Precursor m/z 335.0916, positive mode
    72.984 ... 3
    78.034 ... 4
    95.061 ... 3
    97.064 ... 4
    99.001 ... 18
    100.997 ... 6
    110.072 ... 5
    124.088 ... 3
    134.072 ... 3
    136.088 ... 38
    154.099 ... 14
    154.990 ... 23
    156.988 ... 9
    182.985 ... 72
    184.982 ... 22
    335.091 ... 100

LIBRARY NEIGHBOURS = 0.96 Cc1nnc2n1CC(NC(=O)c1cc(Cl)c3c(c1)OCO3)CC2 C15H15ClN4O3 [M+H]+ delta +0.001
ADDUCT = [M+H]+
NEUTRAL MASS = 334.0833
CANDIDATE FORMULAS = C15H15ClN4O3 (+3.2 ppm), C15H15ClF4N2 (-5.0 ppm), C12H18F4O4S (-5.6 ppm), C8H20ClFN6OS2 (+9.2 ppm); 100 CHNOPSFCl formulas within 10 ppm
FORMULA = C15H15ClN4O3
FRAGMENTS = 182.985 C8H4ClO3+, 154.990 C7H4ClO2+, 110.072 C5H8N3+, 99.001 C5H4Cl+, 78.034 C5H4N+
SMILES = Cc1nc2n(n1)CC(NC(=O)c1cc(Cl)c3c(c1)OCO3)CC2
NAME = 7-chloro-N-{2-methyl-5H,6H,7H,8H-[1,2,4]triazolo[1,5-a]pyridin-6-yl}-1,3-dioxaindane-5-carboxamide
INSTRUMENT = Bruker timsTOF Pro 2
COLLISION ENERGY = 20/40/60 eV combined
CCS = 180.0
